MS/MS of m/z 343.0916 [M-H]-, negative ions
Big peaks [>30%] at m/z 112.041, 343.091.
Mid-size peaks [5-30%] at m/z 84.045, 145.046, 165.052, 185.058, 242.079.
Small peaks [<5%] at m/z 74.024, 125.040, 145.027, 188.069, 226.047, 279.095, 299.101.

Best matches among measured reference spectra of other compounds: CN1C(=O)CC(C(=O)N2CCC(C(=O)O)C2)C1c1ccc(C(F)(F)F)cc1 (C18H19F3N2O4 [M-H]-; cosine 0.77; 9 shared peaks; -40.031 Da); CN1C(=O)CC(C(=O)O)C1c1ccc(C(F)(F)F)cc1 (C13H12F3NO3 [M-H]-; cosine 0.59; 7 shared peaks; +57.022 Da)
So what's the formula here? C15H15F3N2O4
Which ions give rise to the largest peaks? 299.101 C14H14F3N2O2-, 279.095 C14H13F2N2O2-, 242.079 C12H11F3NO-, 185.058 C10H8F3-, 165.052 C10H7F2-, 112.041 C5H6NO2-, 84.045 C4H6NO-, 74.024 C2H4NO2-
In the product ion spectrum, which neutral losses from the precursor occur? CO2 (carbon dioxide) to 299.101
What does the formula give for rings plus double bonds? 8
Structural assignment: CN1C(=O)CC(C(=O)NCC(=O)O)C1c1ccc(C(F)(F)F)cc1
Which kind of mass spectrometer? Bruker timsTOF Pro 2
Collision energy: 20/40/60 eV combined
Collision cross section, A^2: 180.2
